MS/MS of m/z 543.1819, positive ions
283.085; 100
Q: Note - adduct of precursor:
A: [2M+Na]+
Q: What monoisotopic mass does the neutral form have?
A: 260.0961
Q: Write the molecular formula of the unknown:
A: C14H13FN2O2
Q: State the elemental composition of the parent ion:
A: C28H26F2N4NaO4+
Q: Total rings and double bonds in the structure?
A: 9
Q: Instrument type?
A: Bruker timsTOF Pro 2
Q: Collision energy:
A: 40 eV
Q: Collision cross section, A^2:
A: 232.9
